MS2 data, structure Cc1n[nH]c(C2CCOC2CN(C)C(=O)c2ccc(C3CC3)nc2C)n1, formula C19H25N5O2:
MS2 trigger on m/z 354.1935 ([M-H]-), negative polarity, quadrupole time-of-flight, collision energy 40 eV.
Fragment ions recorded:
large: 132.082 [C9H10N-] 189.104 [C11H13N2O-] 134.073 [C7H8N3-]
small: 136.088 [C7H10N3-] 122.073 [C6H8N3-] 149.084 [C7H9N4-]
Collision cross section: 187.8
